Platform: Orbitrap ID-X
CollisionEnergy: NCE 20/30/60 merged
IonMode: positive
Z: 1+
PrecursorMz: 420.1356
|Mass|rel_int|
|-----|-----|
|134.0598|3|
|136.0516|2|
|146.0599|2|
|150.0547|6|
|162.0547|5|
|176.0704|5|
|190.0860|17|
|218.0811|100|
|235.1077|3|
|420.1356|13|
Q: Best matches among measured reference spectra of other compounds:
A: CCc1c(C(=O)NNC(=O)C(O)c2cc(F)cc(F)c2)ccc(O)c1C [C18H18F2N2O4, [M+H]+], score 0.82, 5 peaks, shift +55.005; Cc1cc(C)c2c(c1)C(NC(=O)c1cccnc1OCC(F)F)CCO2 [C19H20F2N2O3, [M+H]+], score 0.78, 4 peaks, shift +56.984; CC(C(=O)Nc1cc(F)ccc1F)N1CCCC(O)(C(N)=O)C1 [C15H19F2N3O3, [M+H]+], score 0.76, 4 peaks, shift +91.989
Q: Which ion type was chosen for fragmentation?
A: [M+H]+
Q: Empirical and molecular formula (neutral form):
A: C20H19F2N3O5
Q: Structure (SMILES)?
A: C1(=O)CC(NC(=O)Nc2ccc(OC(F)F)cc2)CN1c1ccc2c(c1)OCCO2
